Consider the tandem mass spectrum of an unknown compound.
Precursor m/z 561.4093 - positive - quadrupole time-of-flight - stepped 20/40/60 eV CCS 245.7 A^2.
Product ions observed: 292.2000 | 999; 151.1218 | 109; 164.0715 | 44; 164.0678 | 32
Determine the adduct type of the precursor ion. [2M+Na]+. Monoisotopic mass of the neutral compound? 269.2103. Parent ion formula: C28H54N6NaO4+. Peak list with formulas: 292.2000 C14H27N3NaO2+; 164.0715 C9H10NO2+; 164.0678 C7H11NNaO2+; 151.1218 C9H15N2+. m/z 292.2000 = C14H27N3NaO2+. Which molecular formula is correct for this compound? C14H27N3O2. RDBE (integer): 3. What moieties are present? tertiary amine; urea; pyrrolidine. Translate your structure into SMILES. C1COCC1C(C)NC(=O)N1CCC(CN(C)C)C1. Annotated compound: 3-[(dimethylamino)methyl]-N-[1-(oxolan-3-yl)ethyl]pyrrolidine-1-carboxamide.
